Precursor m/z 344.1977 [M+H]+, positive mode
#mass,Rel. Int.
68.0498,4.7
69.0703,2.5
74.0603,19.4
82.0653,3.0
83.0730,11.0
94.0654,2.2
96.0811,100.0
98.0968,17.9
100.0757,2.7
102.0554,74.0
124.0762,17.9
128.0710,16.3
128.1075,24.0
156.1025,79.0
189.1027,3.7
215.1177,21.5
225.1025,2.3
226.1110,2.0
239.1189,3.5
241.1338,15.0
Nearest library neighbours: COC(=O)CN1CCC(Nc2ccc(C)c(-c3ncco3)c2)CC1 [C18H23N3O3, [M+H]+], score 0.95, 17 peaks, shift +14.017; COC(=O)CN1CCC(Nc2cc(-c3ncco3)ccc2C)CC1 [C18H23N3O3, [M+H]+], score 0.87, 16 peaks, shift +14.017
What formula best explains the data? C19H25N3O3
Tentative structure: COC(=O)CN1CCC(Nc2ccc(C)c(-c3nc(C)co3)c2)CC1
Instrument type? Bruker timsTOF Pro 2
CE: 40 eV
Collision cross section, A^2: 185.5
